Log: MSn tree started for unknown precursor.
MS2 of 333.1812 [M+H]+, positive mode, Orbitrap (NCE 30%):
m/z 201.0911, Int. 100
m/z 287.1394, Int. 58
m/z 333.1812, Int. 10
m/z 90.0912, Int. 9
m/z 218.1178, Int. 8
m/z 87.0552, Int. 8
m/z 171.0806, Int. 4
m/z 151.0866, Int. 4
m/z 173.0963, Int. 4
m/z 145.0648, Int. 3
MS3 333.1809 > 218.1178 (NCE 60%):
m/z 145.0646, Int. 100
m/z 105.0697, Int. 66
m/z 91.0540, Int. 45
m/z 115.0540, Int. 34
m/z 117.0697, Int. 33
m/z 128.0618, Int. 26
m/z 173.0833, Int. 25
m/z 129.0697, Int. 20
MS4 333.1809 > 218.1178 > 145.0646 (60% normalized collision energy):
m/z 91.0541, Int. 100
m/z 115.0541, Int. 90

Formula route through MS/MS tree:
C18H25N2O4+ -(C5H9NO2)-> C13H16NO2+ -(C3H7NO)-> C10H9O+
1. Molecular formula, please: C18H24N2O4
2. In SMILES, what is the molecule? C1COC2C3NC(=O)N(CCOCC)C2(C1)Oc1ccc(C)cc13
